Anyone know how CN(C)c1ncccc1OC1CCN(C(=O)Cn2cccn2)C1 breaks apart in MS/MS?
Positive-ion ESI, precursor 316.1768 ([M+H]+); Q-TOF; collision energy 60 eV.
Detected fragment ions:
strong (>30%): 81.045 [C4H5N2+] 96.045 [C5H6NO+] 124.064 139.087 [C7H11N2O+]
medium (5-30%): 70.065 [C4H8N+] 82.065 [C5H8N+] 95.037 95.060 [C5H7N2+] 109.053 123.056 [C6H7N2O+] 137.071 [C7H9N2O+] 149.071 [C8H9N2O+]
weak (<5%): 67.042 [C4H5N+] 78.034 [C5H4N+] 80.050 [C5H6N+] 121.077 [C7H9N2+]
CCS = 162.6
